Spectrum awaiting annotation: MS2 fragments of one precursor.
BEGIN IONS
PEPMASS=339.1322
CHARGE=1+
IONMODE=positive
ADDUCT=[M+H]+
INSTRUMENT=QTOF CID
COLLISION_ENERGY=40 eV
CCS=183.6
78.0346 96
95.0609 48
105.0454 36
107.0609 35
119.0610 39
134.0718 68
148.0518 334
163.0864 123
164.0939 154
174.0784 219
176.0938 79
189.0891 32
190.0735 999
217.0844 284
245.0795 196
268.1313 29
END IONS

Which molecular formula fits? C15H14N8O2. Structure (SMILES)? Cn1ccnc1-c1cc(NC(=O)Cn2nc3ccccn3c2=O)[nH]n1. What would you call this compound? N-[3-(1-methyl-1H-imidazol-2-yl)-1H-pyrazol-5-yl]-2-{3-oxo-2H,3H-[1,2,4]triazolo[4,3-a]pyridin-2-yl}acetamide.
